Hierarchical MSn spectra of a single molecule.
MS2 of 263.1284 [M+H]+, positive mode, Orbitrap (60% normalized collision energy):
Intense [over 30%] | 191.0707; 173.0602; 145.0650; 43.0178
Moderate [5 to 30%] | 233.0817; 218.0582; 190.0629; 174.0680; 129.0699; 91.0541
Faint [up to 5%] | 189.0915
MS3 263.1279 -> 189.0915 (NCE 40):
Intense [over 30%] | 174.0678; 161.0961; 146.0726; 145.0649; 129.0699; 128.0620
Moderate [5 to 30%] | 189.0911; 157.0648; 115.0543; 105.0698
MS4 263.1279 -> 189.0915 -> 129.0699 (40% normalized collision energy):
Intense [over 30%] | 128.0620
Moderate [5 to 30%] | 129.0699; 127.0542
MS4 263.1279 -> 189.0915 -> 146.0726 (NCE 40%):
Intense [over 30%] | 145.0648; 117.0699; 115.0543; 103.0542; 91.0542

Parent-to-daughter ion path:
C15H19O4+ -(C3H6O2)-> C12H13O2+ -(C2H4O2)-> C10H9+
C15H19O4+ -(C3H6O2)-> C12H13O2+ -(C2H3O)-> C10H10O+
- What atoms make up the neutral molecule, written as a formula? C15H18O4
- Structure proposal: O(C)c1c(C(C)=O)cc(OC)c2c1C=CC(C)(C)O2
- What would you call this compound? Ethanone, 1-(5,8-dimethoxy-2,2-dimethyl-2H-1-benzopyran-6-yl)-
